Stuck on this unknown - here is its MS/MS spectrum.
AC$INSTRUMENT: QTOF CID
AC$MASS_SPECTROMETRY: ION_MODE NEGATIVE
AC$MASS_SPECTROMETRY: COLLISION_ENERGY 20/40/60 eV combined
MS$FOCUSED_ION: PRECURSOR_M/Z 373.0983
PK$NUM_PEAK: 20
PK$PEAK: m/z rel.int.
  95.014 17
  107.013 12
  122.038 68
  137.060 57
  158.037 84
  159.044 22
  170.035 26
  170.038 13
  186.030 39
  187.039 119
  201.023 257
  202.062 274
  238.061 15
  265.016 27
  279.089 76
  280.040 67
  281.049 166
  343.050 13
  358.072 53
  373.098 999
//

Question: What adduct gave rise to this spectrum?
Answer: [M-H]-
Question: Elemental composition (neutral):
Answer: C17H18N4O4S
Question: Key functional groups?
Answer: methoxy, aniline nitrogen, sulfonamide, benzene ring, pyridine, pyrazole
Question: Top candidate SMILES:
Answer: COc1ccc(S(=O)(=O)Nc2ccn(Cc3ccccn3)n2)cc1OC
Question: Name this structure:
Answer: 3,4-dimethoxy-N-{1-[(pyridin-2-yl)methyl]-1H-pyrazol-3-yl}benzene-1-sulfonamide
